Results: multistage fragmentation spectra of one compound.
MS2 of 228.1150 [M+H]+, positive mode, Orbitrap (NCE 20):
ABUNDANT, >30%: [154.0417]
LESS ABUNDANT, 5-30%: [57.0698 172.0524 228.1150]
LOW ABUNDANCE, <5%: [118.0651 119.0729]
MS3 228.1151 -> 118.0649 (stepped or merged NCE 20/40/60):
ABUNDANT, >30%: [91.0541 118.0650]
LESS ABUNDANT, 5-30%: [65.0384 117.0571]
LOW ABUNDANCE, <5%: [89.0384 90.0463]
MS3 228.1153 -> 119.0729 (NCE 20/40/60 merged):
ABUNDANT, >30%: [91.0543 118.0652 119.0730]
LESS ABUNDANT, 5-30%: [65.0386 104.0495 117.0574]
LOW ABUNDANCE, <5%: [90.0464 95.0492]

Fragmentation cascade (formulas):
C12H19ClNO+ -(C4H11ClO)-> C8H8N+
C12H19ClNO+ -(C4H10ClO)-> C8H9N+
formula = C12H18ClNO
smiles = CC(C)(C)NCC(O)c1ccccc1Cl
